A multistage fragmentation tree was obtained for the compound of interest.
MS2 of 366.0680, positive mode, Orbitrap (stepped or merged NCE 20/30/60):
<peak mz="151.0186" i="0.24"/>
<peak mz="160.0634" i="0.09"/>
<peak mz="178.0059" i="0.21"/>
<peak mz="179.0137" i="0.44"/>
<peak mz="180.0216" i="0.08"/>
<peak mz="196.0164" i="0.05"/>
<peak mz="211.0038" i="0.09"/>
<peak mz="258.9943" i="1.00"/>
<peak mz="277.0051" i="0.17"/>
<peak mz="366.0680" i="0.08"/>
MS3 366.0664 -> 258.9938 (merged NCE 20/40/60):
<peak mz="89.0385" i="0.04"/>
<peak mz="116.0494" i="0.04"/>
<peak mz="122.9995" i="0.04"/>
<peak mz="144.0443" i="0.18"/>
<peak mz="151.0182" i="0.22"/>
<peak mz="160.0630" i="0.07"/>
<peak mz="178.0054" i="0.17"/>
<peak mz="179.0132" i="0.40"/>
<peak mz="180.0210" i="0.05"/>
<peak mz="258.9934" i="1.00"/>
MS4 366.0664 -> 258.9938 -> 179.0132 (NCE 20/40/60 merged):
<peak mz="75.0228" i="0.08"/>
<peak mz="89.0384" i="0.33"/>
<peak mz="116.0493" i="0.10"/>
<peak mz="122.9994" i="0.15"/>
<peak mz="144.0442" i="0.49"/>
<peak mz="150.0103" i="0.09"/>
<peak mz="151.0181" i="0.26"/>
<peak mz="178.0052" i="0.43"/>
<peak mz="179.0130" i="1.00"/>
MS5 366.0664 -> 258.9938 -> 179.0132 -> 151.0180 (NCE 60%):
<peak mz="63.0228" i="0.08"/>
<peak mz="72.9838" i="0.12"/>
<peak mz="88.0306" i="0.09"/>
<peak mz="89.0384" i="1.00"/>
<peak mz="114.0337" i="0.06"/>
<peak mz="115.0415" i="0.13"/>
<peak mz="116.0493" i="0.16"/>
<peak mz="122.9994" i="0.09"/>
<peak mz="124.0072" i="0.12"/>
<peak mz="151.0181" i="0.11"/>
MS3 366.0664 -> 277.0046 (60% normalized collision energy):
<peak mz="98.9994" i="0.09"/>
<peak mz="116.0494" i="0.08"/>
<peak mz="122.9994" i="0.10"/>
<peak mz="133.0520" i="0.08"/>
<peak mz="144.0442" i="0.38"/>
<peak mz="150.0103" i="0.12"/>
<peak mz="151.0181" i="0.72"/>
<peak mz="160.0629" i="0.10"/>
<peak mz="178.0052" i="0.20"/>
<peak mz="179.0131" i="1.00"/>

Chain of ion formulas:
C16H17ClN3O3S+ -(C7H9N)-> C9H8ClN2O3S+ -(H2NO2S)-> C9H6ClNO+ -(CO)-> C8H6ClN+
{"adduct": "[M+H]+", "formula": "C16H16ClN3O3S", "class": "Organoheterocyclic compounds > Diazanaphthalenes > Benzodiazines", "name": "BIDD:GT0410", "smiles": "Cc1ccccc1N1C(=O)c2cc(S(N)(=O)=O)c(Cl)cc2NC1C"}
